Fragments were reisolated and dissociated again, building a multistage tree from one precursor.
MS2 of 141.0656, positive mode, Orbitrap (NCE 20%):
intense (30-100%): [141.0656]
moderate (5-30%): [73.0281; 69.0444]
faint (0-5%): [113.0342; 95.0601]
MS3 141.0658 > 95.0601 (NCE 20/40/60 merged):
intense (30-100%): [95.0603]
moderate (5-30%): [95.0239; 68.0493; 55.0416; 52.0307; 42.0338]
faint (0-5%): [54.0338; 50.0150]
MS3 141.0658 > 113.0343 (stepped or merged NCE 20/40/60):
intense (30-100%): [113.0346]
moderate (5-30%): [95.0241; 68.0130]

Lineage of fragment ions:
C6H9N2O2+ -(CH2O2)-> C5H7N2+
C6H9N2O2+ -(C2H4)-> C4H5N2O2+
Which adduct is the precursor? [M+H]+. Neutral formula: C6H8N2O2. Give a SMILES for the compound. OC(=O)CCn1ccnc1.
